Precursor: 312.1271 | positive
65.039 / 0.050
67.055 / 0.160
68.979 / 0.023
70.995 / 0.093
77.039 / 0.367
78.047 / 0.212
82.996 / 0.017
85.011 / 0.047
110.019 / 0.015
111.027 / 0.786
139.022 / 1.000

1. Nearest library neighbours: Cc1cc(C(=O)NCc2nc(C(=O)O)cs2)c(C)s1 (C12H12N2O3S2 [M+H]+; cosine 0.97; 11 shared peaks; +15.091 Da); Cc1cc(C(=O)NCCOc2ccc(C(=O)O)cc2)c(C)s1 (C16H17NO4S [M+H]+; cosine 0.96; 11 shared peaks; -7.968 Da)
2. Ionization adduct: [M+H]+
3. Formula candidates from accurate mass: C15H21NO4S (+2.2 ppm), C14H24Cl2FNO (-6.7 ppm), C15H22ClN3S (-7.9 ppm); 34 CHNOPSFCl formulas within 10 ppm
4. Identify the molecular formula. C15H21NO4S
5. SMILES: C(CN(CC1CCCO1)C(=O)c1cc(C)sc1C)C(=O)O
6. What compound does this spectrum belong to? 3-[1-(2,5-dimethylthiophen-3-yl)-N-[(oxolan-2-yl)methyl]formamido]propanoic acid
7. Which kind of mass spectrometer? Bruker timsTOF Pro 2
8. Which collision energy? 60 eV
9. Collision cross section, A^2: 243.8
